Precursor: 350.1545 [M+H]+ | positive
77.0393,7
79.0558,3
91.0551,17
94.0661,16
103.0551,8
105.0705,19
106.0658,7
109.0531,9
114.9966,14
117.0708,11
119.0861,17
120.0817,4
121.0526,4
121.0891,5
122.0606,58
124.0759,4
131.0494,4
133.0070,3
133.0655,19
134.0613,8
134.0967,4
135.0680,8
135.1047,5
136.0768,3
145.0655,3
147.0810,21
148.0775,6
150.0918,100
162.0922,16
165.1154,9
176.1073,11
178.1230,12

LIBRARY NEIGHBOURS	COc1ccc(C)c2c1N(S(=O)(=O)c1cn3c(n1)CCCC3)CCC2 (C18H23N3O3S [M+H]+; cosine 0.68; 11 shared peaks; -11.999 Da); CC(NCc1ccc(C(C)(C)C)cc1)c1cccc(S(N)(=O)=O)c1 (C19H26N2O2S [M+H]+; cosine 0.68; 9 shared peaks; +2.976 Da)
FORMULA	C17H23N3O3S
FRAGMENTS	150.0918 C9H12NO+; 147.0810 C10H11O+; 133.0655 C9H9O+; 119.0861 C9H11+; 105.0705 C8H9+
SMILES	CC(C)(C)c1cccc(NS(=O)(=O)c2cnn(C3CCC3)c2)c1O
INSTRUMENT	Bruker timsTOF Pro 2
COLLISION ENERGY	60 eV
